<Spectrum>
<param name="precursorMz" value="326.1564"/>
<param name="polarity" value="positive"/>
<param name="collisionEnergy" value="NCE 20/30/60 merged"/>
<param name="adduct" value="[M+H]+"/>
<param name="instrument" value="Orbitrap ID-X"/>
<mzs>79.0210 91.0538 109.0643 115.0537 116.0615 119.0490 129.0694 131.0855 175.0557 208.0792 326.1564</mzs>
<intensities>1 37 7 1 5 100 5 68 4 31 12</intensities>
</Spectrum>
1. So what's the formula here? C20H23NOS
2. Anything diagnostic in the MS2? 91.0538 = benzyl/tropylium
3. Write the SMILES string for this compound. Cc1ccccc1C(=O)N1CCSC(c2ccccc2C)CC1
